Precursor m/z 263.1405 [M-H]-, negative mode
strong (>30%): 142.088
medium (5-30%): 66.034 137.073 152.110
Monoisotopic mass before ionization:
264.1474
Deduce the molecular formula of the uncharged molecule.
C14H20N2O3
Formula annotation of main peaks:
142.088 C7H12NO2-; 137.073 C7H9N2O-; 66.034 C4H4N-
Annotation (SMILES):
O=C(O)CC1CCCCN1C(=O)CCn1cccc1
Instrument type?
Bruker timsTOF Pro 2
Energy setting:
40 eV
Collision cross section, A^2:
183.7
